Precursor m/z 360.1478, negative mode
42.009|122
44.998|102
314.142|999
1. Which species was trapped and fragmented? [M+HCOO]-
2. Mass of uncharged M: 315.1495
3. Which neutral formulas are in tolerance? C16H18FN5O (+0.2 ppm), C16H26FNS2 (+1.7 ppm), C13H27F2NOS2 (-2.0 ppm); 16 CHNOPSFCl formulas within 5 ppm
4. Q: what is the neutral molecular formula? C16H18FN5O
5. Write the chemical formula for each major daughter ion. 314.142 C16H17FN5O-
6. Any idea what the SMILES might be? CCCCn1nnnc1NCc1ccc(-c2ccc(F)cc2)o1
7. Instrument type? Orbitrap ID-X
8. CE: NCE 15
